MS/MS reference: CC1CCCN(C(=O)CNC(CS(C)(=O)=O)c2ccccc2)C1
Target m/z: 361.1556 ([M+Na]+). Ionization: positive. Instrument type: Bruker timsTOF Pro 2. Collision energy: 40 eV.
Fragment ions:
91.054 (int. 7)
98.097 (int. 22)
100.112 (int. 13)
118.066 (int. 5)
120.082 (int. 8)
130.065 (int. 3)
132.082 (int. 17)
245.165 (int. 53)
267.147 (int. 100)
281.165 (int. 3)
281.170 (int. 3)
361.158 (int. 15)
Collision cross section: 187.6
